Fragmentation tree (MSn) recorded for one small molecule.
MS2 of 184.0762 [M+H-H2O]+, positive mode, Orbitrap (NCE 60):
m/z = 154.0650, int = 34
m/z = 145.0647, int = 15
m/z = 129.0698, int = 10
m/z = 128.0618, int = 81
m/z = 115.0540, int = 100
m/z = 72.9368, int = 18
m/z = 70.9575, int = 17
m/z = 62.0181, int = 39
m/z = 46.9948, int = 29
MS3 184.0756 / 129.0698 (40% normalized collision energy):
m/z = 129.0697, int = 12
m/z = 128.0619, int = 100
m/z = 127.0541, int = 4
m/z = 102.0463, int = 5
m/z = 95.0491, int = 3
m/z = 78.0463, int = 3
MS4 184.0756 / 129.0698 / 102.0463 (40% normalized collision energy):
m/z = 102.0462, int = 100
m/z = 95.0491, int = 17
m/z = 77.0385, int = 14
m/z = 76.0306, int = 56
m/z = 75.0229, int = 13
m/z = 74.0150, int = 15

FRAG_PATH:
C12H10NO+, minus C2HNO gives C10H9+, minus C2H3 gives C8H6+
Q: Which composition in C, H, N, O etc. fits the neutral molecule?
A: C12H11NO2
Q: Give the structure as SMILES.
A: c1(-c2c(C(=O)O)ccn2C)ccccc1
